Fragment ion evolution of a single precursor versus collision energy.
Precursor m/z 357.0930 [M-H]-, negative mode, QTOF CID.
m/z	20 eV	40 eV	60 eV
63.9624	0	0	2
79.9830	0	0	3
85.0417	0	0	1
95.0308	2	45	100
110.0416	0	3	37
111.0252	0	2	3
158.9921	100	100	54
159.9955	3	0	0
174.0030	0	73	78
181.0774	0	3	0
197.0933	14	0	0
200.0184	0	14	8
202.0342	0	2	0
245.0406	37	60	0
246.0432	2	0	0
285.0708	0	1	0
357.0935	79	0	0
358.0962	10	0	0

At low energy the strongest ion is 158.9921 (C6H4FO2S-), but at high energy 95.0308 (C6H4F-) outgrows it.
1. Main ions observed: 245.0406 C9H10FN2O3S-; 200.0184 C8H7FNO2S-; 197.0933 C9H13N2O3-; 174.0030 C6H5FNO2S-; 158.9921 C6H4FO2S-; 95.0308 C6H4F-
2. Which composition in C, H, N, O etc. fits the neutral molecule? C15H19FN2O5S
3. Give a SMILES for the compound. CC(NS(=O)(=O)c1ccc(F)cc1)C(=O)NC1(CC(=O)O)CCC1
